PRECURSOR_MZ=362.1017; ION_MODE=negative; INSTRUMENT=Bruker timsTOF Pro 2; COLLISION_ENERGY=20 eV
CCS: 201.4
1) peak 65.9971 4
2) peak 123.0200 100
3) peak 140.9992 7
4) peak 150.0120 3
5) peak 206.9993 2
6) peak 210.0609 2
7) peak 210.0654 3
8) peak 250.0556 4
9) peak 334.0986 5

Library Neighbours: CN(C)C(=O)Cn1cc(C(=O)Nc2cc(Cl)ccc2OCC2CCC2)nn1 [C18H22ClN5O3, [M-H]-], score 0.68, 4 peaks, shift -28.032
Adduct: [M-H]-
Candidate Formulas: C16H18ClN5O3 (-2.3 ppm), C16H23ClFNO3S (+5.1 ppm), C22H15F2NO2 (+5.2 ppm), C12H13F4N7O2 (+6.3 ppm), C11H17F4N3O6 (+10.0 ppm); 101 CHNOPSFCl formulas within 10 ppm
Formula: C16H18ClN5O3
Precursor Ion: C16H17ClN5O3-
Fragments: 123.0200 C5H3N2O2-
Smiles: NC(=O)Cn1cc(C(=O)Nc2cc(Cl)ccc2OCC2CCC2)nn1
